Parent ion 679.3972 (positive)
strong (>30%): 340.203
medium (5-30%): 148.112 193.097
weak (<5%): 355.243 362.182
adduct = [2M+H]+
neutral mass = 339.1947
formula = C20H25N3O2
precursor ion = C40H51N6O4+
smiles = Cc1nc(C(C)(C)C)[nH]c(=O)c1C(=O)N1CCc2ccccc2CC1
instrument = Bruker timsTOF Pro 2
collision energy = 40 eV
ccs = 263.8
